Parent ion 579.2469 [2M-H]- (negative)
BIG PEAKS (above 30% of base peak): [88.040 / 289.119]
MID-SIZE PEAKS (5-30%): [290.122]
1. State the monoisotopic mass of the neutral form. 290.1267
2. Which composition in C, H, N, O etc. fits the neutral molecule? C15H18N2O4
3. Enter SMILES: CC(NC(=O)Cc1ccc(N2CCCC2=O)cc1)C(=O)O
4. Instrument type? Bruker timsTOF Pro 2
5. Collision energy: 40 eV
6. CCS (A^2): 226.9
